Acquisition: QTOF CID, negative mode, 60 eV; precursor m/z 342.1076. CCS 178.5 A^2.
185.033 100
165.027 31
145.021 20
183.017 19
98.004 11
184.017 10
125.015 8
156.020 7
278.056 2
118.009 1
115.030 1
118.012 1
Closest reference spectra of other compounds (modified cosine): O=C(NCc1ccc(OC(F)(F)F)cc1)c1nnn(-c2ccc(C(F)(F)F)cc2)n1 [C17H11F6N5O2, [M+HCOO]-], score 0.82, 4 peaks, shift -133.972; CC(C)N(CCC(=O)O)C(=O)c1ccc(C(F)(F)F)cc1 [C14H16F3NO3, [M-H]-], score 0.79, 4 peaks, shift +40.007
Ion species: [M-H]-
Formulas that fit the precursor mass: C15H16F3N3O3 (+1.5 ppm), C13H13F4N7 (-5.8 ppm), C12H25NO6S2 (+7.4 ppm), C10H17N9O3S (-7.7 ppm); 71 CHNOPSFCl formulas within 10 ppm
What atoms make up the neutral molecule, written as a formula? C15H16F3N3O3
Functional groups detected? amide; methoxy; benzene ring; pyrrolidine; pyrazole; trifluoromethyl
Any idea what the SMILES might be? COC1CN(C(=O)c2n[nH]c3ccc(C(F)(F)F)cc23)CC1OC
